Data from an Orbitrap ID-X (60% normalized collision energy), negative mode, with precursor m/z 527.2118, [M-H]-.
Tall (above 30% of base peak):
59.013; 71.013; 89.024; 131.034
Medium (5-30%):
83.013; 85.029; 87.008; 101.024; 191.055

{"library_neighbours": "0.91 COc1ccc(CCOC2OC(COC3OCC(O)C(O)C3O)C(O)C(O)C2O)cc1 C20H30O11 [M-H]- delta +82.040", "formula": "C25H36O12", "precursor_ion": "C25H35O12-", "fragments": "131.034 C5H7O4-; 101.024 C4H5O3-; 89.024 C3H5O3-; 71.013 C3H3O2-; 59.013 C2H3O2-", "diagnostic_ions": "59.013 = acetate or sugar cross-ring ion", "smiles": "OCC=CC#CC#CC=CCCC(CCO)OC1OC(CO)C(O)C(O)C1OC1OCC(O)C(O)C1O", "name": "Coreoside b"}
